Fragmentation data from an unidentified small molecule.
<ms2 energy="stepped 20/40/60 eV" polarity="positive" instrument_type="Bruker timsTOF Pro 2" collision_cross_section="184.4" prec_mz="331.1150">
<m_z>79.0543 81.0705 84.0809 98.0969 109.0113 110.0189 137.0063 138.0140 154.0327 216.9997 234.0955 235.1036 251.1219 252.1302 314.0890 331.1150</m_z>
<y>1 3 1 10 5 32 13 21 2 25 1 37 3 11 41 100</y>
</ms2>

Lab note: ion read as [M+H]+, so M = 331.1150 - 1.0073 = 330.1077 Da.
The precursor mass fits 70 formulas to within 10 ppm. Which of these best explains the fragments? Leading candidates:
C12H16F2N6OS +0.9 ppm, 95%
C14H20ClFN4S -1.2 ppm, 95%
C14H22N2O3S2 +1.6 ppm, 100%
C9H14F4N6O3 +4.2 ppm, 90%
C15H15FN6S +4.3 ppm, 93%
The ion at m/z 252.1302 discriminates the candidates: C14H22N2O3S2 gives C13H20N2OS+, while C12H16F2N6OS offers no subformula.
Result: C14H22N2O3S2 explains the most MS/MS signal at +1.6 ppm, RDBE 5.
So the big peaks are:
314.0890 C14H20NO3S2+, loss of ammonia (H3N)
252.1302 C13H20N2OS+, loss of CH3O2S
235.1036 C13H17NOS+, loss of CH6NO2S
216.9997 C8H9O3S2+, loss of C6H14N2
138.0140 C7H6OS+, loss of C7H17N2O2S
137.0063 C7H5OS+, loss of C7H18N2O2S
110.0189 C6H6S+, loss of C8H17N2O3S
Here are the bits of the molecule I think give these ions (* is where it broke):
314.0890 *CC1CCCCN1C(=O)c1cc(CS(C)(=O)=O)c(C)s1
252.1302 *Cc1cc(C(=O)N2CCCCC2CN)sc1C
235.1036 *Cc1cc(C(=O)N2CCCCC2C*)sc1C
216.9997 *C(=O)c1cc(CS(C)(=O)=O)c(C)s1
Annotated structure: 1-{1-[4-(methanesulfonylmethyl)-5-methylthiophene-2-carbonyl]piperidin-2-yl}methanamine (C14H22N2O3S2), Cc1sc(C(=O)N2CCCCC2CN)cc1CS(C)(=O)=O
